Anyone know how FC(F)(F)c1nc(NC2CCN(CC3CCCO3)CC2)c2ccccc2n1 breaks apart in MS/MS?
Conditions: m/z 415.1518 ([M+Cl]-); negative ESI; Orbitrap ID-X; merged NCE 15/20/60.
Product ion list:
212.0434:240[C9H5F3N3-] 238.0590:213[C11H7F3N3-] 379.1749:999[C19H22F3N4O-]
